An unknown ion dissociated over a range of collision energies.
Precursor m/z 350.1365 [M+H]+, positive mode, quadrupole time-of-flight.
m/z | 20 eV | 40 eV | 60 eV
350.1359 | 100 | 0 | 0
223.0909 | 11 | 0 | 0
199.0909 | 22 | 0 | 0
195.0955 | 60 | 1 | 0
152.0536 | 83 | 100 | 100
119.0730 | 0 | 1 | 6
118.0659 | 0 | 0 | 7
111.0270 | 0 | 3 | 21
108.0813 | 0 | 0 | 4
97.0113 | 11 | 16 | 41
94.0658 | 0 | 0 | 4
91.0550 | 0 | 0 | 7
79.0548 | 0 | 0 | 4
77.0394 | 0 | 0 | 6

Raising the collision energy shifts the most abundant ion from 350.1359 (C17H24N3OS2+) to 152.0536 (C8H10NS+).
- Which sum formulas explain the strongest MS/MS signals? 223.0909 C11H15N2OS+; 199.0909 C9H15N2OS+; 195.0955 C10H15N2S+; 152.0536 C8H10NS+; 111.0270 C6H7S+; 97.0113 C5H5S+
- What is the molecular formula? C17H23N3OS2
- Structure, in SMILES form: CN(CC(=O)N(C)Cc1cccs1)Cc1nc2c(s1)CCCC2
- What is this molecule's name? N-methyl-2-{methyl[(4,5,6,7-tetrahydro-1,3-benzothiazol-2-yl)methyl]amino}-N-[(thiophen-2-yl)methyl]acetamide
